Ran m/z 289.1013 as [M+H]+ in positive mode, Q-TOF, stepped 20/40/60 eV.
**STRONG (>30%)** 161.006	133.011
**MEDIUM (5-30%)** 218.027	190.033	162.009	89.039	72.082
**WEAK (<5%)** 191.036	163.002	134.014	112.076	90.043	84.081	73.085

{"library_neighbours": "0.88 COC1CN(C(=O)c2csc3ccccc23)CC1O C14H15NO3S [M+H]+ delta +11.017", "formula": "C15H16N2O2S", "fragments": "218.027 C11H8NO2S+; 190.033 C10H8NOS+; 161.006 C9H5OS+; 133.011 C8H5S+; 72.082 C4H10N+", "rdbe": "9", "groups": "amide; benzene ring; pyrrolidine; thiophene", "smiles": "O=C(NCC(=O)N1CCCC1)c1csc2ccccc12"}
